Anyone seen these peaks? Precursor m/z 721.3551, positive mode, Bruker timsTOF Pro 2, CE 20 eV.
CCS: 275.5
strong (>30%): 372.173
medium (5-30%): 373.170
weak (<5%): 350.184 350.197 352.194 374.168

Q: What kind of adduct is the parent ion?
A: [2M+Na]+
Q: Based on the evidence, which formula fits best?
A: C18H27N3O2S
Q: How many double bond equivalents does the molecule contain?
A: 7
